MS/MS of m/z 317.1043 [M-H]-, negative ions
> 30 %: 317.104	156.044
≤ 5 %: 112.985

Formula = C18H14N4O2
Smiles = c1ccc2c(c1)OCCC2c1nc(-c2ccc3nc[nH]c3c2)no1
Instrument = Orbitrap ID-X
Collision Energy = NCE 20%
